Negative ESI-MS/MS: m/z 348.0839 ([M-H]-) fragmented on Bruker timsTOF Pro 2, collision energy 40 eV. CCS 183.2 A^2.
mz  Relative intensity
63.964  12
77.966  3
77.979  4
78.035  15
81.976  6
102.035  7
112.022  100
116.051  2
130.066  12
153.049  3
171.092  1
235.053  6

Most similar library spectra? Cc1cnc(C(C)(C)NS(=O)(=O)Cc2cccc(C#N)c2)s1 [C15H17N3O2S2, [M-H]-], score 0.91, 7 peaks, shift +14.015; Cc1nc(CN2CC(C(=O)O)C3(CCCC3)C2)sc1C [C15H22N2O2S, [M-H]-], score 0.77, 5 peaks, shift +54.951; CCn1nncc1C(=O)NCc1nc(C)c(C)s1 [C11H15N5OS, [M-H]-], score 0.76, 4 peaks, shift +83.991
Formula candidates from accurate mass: C16H19N3O2S2 (-2.0 ppm), C12H16FN3O8 (-2.8 ppm), C21H16FNOS (-7.1 ppm); 98 CHNOPSFCl formulas within 10 ppm
Proposed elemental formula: C16H19N3O2S2
Structure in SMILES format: Cc1nc(C(C)(C)NS(=O)(=O)Cc2cccc(C#N)c2)sc1C
